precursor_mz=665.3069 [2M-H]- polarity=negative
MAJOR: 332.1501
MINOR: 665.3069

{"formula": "C18H23NO5", "precursor_ion": "C36H45N2O10-", "instrument": "Bruker timsTOF Pro 2", "collision_energy": "20 eV", "ccs": "248.3"}
